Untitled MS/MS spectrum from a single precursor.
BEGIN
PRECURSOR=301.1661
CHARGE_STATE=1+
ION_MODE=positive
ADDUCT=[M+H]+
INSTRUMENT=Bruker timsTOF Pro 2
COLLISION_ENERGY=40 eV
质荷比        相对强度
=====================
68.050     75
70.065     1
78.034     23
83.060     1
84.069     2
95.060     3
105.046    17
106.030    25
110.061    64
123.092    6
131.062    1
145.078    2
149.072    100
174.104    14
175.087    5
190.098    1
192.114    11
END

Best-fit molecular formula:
C16H20N4O2
Proposed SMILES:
C1CN(Cc2c(C)noc2C)CCN1C(=O)c1ccccn1
